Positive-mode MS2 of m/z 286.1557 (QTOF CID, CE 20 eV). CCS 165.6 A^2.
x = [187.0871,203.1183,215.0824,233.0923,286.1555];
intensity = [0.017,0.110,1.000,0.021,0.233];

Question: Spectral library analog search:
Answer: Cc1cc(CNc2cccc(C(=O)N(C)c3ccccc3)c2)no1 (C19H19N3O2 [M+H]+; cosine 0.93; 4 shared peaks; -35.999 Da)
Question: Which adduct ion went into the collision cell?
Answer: [M+H]+
Question: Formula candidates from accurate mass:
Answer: C10H25Cl2N5 (-1.0 ppm), C16H19N3O2 (+2.4 ppm), C14H24NO3P (-3.4 ppm); 20 CHNOPSFCl formulas within 10 ppm
Question: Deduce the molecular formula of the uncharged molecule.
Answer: C16H19N3O2
Question: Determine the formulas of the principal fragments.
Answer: 215.0824 C12H11N2O2+, 203.1183 C12H15N2O+
Question: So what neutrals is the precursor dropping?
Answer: C4H9N (pyrrolidine) to 215.0824
Question: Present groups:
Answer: amide, aniline nitrogen, benzene ring, pyrrolidine
Question: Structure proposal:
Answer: Cc1cc(CNc2cccc(C(=O)N3CCCC3)c2)no1
Question: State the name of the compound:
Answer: N-[(5-methyl-1,2-oxazol-3-yl)methyl]-3-(pyrrolidine-1-carbonyl)aniline
